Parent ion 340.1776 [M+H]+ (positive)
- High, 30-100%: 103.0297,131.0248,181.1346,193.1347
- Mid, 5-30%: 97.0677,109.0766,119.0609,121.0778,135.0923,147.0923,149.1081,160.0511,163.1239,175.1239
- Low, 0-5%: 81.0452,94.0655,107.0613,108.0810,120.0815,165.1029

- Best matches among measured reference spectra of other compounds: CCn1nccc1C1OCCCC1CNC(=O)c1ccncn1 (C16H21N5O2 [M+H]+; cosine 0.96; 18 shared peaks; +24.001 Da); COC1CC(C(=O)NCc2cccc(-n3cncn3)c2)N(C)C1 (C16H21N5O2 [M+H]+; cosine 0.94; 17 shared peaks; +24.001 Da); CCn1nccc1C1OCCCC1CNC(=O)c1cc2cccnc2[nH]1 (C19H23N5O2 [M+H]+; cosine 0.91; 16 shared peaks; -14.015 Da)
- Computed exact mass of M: 339.1695
- Identify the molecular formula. C18H21N5O2
- Unsaturation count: 11
- Structure, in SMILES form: c1cnc(C(=O)NCC2CCCOC2c2ccnn2CC)cc1C#N
- Instrument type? Bruker timsTOF Pro 2
- Collision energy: 40 eV
- Collision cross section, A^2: 185.2
